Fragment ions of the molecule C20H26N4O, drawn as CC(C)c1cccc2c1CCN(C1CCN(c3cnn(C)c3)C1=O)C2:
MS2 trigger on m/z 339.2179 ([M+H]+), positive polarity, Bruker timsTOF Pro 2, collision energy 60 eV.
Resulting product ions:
strong (>30%): 110.072 [C5H8N3+] 164.083 [C8H10N3O+] 108.057 [C5H6N3+]
medium (5-30%): 129.070 [C10H9+] 105.071 [C8H9+] 95.061 [C5H7N2+] 131.086 [C10H11+] 136.051 [C6H6N3O+] 117.071 [C9H9+] 144.092 202.160 [C14H20N+] 198.128 [C14H16N+]
Ion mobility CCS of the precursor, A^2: 190.5
